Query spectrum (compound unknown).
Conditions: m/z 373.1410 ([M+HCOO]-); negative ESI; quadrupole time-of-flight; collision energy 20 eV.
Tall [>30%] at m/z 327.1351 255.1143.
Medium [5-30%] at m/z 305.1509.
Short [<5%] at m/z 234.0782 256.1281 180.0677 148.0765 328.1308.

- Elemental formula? C18H20N2O4
- Report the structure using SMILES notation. CC(Oc1cccc(C(=O)NCCO)c1)C(=O)Nc1ccccc1
- What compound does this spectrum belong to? N-(2-hydroxyethyl)-3-[1-(phenylcarbamoyl)ethoxy]benzamide
